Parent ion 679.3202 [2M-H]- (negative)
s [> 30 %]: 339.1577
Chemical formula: C17H20N6O2. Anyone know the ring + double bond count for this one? 11. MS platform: Bruker timsTOF Pro 2. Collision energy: 20 eV. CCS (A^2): 269.0.
